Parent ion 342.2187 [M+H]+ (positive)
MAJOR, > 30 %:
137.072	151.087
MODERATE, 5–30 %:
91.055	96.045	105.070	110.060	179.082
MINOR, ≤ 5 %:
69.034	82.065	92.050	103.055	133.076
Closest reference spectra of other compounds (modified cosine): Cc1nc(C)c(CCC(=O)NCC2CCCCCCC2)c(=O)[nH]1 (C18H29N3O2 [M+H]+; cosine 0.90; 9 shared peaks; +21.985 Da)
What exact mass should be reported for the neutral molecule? 341.2103
Which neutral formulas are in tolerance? C13H27N9S (+1.2 ppm), C18H32NO3P (-1.6 ppm), C20H27N3O2 (+3.2 ppm), C14H29F2N3O4 (-3.5 ppm), C17H31N3O2S (-6.7 ppm); 27 CHNOPSFCl formulas within 10 ppm
Give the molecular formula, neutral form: C20H27N3O2
Give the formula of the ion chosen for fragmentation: C20H28N3O2+
Give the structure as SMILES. Cc1nc(C)c(CCC(=O)NC(C)C(C)(C)c2ccccc2)c(=O)[nH]1
Instrument: Bruker timsTOF Pro 2
Which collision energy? 60 eV
Collision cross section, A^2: 185.3
